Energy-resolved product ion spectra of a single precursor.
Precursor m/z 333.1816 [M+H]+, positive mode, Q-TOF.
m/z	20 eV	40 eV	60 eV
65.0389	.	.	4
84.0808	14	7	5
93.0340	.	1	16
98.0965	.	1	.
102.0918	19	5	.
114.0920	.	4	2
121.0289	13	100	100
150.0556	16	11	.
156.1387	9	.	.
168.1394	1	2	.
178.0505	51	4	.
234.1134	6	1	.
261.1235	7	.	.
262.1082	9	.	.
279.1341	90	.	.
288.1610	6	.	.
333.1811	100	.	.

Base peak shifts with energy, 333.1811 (C18H25N2O4+) first, then 121.0289 (C7H5O2+) at the top of the ramp.
{"fragments": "279.1341 C14H19N2O4+; 178.0505 C9H8NO3+; 150.0556 C8H8NO2+; 121.0289 C7H5O2+; 102.0918 C5H12NO+; 93.0340 C6H5O+; 84.0808 C5H10N+", "formula": "C18H24N2O4", "name": "2-{2-[3-(cyclopropylmethoxy)piperidine-1-carbonyl]phenoxy}acetamide", "smiles": "c1ccc(C(=O)N2CCCC(OCC3CC3)C2)c(OCC(N)=O)c1"}
